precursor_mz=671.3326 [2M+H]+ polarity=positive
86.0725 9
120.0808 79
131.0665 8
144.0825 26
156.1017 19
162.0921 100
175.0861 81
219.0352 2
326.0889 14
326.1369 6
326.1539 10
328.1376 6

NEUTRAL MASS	335.1634
FORMULA	C20H21N3O2
FRAGMENTS	175.0861 C10H11N2O+; 162.0921 C10H12NO+; 120.0808 C8H10N+
SMILES	CC(=O)Nc1cccc(C(C)NCc2cc(-c3ccccc3)on2)c1
NAME	N-[3-(1-{[(5-phenyl-1,2-oxazol-3-yl)methyl]amino}ethyl)phenyl]acetamide
INSTRUMENT	Bruker timsTOF Pro 2
COLLISION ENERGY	60 eV
CCS	256.9
